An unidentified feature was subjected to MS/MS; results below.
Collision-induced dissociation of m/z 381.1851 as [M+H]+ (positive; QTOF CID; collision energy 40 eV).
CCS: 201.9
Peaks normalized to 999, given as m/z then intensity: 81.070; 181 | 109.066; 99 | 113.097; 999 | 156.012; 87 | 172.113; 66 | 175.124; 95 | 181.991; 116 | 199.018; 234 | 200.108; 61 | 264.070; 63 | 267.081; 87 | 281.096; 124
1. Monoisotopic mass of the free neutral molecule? 380.1770
2. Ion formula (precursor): C19H29N2O4S+
3. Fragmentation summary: 281.096 C13H17N2O3S+; 181.991 C7H4NO3S+; 113.097 C7H13O+; 109.066 C7H9O+; 81.070 C6H9+
4. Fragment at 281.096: C13H17N2O3S+
5. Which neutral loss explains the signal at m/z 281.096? C6H12O
6. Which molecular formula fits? C19H28N2O4S
7. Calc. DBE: 7
8. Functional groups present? amide; methoxy; sulfonamide; benzene ring
9. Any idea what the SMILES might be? COC1(C(=O)Nc2ccc(S(=O)(=O)NC3CCCC3)cc2)CCCCC1
10. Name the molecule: N-[4-(cyclopentylsulfamoyl)phenyl]-1-methoxycyclohexane-1-carboxamide
